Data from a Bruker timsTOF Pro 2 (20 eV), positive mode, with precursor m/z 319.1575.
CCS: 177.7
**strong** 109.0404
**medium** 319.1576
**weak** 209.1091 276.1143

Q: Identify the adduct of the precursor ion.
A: [M+H]+
Q: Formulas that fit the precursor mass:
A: C13H20F2N4O3 (-0.4 ppm), C18H23ClN2O (+1.0 ppm), C16H19FN4O2 (+3.2 ppm), C11H19F5N4O (+7.3 ppm), C15H27ClN2OS (-9.6 ppm); 37 CHNOPSFCl formulas within 10 ppm
Q: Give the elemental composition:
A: C16H19FN4O2
Q: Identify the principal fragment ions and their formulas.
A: 209.1091 C11H14FN2O+
Q: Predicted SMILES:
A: c1(N2CCN(C(=O)c3cnn(C)c3)CC2)cc(OC)ccc1F
